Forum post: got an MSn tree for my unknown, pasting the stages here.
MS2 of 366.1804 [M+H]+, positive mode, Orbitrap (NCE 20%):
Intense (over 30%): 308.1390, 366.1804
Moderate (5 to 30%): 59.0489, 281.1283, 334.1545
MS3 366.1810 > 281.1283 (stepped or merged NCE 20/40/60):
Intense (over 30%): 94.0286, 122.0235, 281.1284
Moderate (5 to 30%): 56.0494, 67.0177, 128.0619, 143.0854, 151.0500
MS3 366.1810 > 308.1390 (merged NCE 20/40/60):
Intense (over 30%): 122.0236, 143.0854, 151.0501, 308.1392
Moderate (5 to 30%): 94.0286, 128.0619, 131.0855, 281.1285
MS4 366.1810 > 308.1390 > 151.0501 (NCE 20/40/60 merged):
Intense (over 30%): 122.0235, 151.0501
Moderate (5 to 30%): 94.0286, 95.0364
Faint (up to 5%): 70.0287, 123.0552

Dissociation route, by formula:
C21H24N3O3+ -(C4H7NO)-> C17H17N2O2+
C21H24N3O3+ -(C3H6O)-> C18H18N3O2+ -(C11H11N)-> C7H7N2O2+
Q: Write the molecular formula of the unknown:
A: C21H23N3O3
Q: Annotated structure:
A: COCCOc1cc(C(=O)N2CCC(C#N)(c3ccccc3)CC2)ccn1
